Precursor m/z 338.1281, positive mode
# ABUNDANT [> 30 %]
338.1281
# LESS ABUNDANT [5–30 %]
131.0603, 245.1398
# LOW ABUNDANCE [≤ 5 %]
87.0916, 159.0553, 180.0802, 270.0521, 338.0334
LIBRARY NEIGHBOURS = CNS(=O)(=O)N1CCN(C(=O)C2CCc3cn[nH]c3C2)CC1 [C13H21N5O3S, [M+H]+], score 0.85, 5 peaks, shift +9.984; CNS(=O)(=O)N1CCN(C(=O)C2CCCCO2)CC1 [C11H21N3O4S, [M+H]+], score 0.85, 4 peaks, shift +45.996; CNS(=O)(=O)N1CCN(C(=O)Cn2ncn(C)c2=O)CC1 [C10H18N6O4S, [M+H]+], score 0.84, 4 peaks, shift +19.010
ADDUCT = [M+H]+
NEUTRAL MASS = 337.1209
CANDIDATE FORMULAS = C14H19N5O3S (-0.1 ppm), C11H20FN5O4S (-3.5 ppm), C9H14F3N9O2 (-4.2 ppm); 29 CHNOPSFCl formulas within 5 ppm
FORMULA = C14H19N5O3S
PRECURSOR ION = C14H20N5O3S+
FRAGMENTS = 245.1398 C13H17N4O+; 131.0603 C8H7N2+
SMILES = CNS(=O)(=O)N1CCN(C(=O)Cc2c[nH]c3ncccc23)CC1
INSTRUMENT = Orbitrap ID-X
COLLISION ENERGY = NCE 15
